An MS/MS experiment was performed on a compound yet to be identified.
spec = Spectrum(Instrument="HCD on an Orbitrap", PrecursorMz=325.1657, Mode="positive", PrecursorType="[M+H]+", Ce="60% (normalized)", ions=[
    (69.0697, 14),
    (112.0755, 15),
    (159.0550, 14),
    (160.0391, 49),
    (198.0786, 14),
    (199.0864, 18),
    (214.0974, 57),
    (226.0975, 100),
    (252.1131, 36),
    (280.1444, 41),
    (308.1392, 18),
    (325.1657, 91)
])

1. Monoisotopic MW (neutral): 324.1586
2. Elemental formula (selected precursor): C18H21N4O2+
3. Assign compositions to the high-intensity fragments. 308.1392 C18H18N3O2+, 280.1444 C17H18N3O+, 252.1131 C15H14N3O+, 226.0975 C13H12N3O+, 214.0974 C12H12N3O+
4. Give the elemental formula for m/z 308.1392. C18H18N3O2+
5. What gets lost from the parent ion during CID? H3N (ammonia) to 308.1392; CH3NO (formamide (or NH3 + CO)) to 280.1444
6. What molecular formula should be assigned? C18H20N4O2
7. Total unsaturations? 11
8. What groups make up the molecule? amide; benzene ring; piperidine; furan; pyrimidine
9. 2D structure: C1CC(C(N)=O)CCN1c1nc(CC)nc2c1oc1ccccc12
